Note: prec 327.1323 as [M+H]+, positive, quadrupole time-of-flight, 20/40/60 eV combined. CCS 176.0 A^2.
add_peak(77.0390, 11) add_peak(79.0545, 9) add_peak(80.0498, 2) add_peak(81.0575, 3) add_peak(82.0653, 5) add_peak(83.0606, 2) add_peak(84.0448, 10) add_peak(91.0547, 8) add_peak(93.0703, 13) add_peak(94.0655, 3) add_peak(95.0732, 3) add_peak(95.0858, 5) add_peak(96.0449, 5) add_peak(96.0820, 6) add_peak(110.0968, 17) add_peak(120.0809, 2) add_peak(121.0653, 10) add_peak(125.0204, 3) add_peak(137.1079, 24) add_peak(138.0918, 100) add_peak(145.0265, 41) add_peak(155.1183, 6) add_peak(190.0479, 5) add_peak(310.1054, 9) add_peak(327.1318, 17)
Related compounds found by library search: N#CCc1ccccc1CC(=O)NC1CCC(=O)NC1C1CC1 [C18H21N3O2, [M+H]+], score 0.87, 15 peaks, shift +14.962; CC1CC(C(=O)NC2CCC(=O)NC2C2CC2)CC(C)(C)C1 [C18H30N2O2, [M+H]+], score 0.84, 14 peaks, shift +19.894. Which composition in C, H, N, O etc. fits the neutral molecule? C16H17F3N2O2. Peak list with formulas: 145.0265 C7H4F3+; 138.0918 C8H12NO+; 110.0968 C7H12N+. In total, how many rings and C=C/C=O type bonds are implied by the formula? 8. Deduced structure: O=C(Cc1cc(F)c(F)cc1F)NC1CCC(=O)NC1C1CC1. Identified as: N-[(2S,3R)-2-cyclopropyl-6-oxopiperidin-3-yl]-2-(2,4,5-trifluorophenyl)acetamide.
